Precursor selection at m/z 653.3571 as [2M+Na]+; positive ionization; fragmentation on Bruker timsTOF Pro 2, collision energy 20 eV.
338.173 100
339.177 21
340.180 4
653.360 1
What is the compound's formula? C19H25NO3
Key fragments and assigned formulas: 338.173 C19H25NNaO3+
